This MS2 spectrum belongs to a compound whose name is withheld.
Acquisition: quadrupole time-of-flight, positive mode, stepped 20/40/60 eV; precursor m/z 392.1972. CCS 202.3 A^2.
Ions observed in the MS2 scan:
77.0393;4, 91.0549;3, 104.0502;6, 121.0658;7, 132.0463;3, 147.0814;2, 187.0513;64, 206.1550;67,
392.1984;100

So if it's [M+H]+, the molecule itself is 392.1972 - 1.0073 = 391.1899 Da.
Note: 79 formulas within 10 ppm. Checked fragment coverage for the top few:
C23H25N3O3 +0.8 ppm, 100%
C16H25N9OS -0.9 ppm, 100%
C13H23F2N9O3 +1.9 ppm, 100%
C20H26FN3O4 -2.1 ppm, 100%
Equal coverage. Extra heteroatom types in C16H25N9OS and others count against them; C23H25N3O3 stands (+0.8 ppm, RDBE 13).
Main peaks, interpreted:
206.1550 C13H20NO+, loss of C10H6N2O2
187.0513 C10H7N2O2+, loss of C13H19NO
121.0658 C8H9O+, loss of C15H17N3O2
104.0502 C7H6N+, loss of C16H20N2O3
77.0393 C6H5+, loss of C17H21N3O3; phenyl
The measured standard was 3-{4-[(2-methoxyphenyl)methyl]piperidine-1-carbonyl}-1-phenyl-1H-pyrazol-4-ol (C23H25N3O3), SMILES COc1ccccc1CC1CCN(C(=O)c2nn(-c3ccccc3)cc2O)CC1.
